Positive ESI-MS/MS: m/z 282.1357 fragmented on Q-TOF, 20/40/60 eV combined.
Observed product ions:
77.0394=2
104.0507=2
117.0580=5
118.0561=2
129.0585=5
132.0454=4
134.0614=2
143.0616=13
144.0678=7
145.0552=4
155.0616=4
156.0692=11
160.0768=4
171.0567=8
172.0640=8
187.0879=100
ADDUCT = [M+H]+
FORMULA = C15H15N5O
SMILES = COc1ccc(-n2ccc(CNc3cnccn3)n2)cc1
